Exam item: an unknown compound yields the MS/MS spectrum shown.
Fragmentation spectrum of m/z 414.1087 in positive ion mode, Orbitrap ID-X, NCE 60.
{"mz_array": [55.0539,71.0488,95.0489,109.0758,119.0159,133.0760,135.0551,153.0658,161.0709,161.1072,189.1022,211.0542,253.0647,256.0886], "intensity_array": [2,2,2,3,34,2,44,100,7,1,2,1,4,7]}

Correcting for [M+H]+, the parent compound comes out at 414.1087 - 1.0073 = 413.1014 Da.
Formula: C18H18F3N3O3S, -1.6 ppm, RDBE 10 (one of 106 candidates at 5 ppm).
The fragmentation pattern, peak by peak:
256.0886 C14H11FN3O+, loss of C4H8F2O2S
253.0647 C11H13N2O3S+, loss of C7H6F3N
161.0709 C9H9N2O+, loss of C9H10F3NO2S
135.0551 C7H7N2O+, loss of C11H12F3NO2S
119.0159 C4H7O2S+, loss of C14H12F3N3O
Substructure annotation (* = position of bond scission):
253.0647 *C(=O)c1c2c(nn1C1CCS(=O)(=O)C1)CCC2
135.0551 *C(=O)c1c2c(nn1*)CCC2
119.0159 *C1CCS(=O)(=O)C1
Structure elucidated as O=C(Nc1ccccc1C(F)(F)F)c1c2c(nn1C1CCS(=O)(=O)C1)CCC2; its formula is C18H18F3N3O3S.
